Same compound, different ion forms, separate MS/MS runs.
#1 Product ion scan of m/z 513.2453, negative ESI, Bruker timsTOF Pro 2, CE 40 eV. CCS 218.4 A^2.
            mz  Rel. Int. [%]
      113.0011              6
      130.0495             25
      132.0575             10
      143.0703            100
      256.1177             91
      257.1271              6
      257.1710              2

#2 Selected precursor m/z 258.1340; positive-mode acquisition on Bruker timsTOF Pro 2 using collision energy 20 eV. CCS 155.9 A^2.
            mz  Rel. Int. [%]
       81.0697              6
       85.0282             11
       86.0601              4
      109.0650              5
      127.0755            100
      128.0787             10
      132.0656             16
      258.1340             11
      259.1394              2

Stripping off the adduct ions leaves 257.1263 from 513.2453 as [2M-H]-; 257.1267 from 258.1340 as [M+H]+.
FORMULA: C12H19NO5
FRAGMENTS: from the [M+H]+ precursor, 132.0656 C5H10NO3+; 127.0755 C7H11O2+; 109.0650 C7H9O+; 85.0282 C4H5O2+; 81.0697 C6H9+
SMILES: O=C(O)C1COCCN1C(=O)CCC1CCCO1
